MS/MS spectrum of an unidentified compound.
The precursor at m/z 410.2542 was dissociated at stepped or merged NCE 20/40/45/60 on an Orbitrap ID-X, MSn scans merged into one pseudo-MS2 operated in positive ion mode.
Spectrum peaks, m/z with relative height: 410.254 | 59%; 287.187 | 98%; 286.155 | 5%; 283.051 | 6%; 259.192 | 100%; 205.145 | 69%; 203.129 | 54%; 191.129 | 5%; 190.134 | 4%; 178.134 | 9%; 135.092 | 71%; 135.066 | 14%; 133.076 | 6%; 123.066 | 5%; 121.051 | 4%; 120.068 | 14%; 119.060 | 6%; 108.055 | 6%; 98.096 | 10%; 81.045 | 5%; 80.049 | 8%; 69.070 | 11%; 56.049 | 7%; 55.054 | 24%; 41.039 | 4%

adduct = [M+H]+
neutral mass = 409.2478
precursor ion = C23H32N5O2+
fragments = 287.187 C16H23N4O+; 259.192 C15H23N4+; 205.145 C11H17N4+; 203.129 C11H15N4+; 55.054 C4H7+
formula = C23H31N5O2
rdbe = 11
groups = amide, methoxy, benzene ring, piperidine, pyrimidine
smiles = COc1ccccc1NC(=O)C1CCN(c2cnc(N3CCCCCC3)nc2)CC1
name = 1-[2-(AZEPAN-1-YL)PYRIMIDIN-5-YL]-N-(2-METHOXYPHENYL)PIPERIDINE-4-CARBOXAMIDE
